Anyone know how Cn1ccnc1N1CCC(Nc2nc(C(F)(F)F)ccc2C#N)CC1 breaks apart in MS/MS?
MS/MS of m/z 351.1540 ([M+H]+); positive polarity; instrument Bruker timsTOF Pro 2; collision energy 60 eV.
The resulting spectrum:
m/e,Rel. Int. %,ion
69.0460,3,C3H5N2+
81.0460,5,C4H5N2+
82.0528,4,C4H6N2+
83.0616,5,C4H7N2+
110.0721,100,C5H8N3+
134.0723,5,C7H8N3+
136.0880,14,C7H10N3+
CCS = 176.4
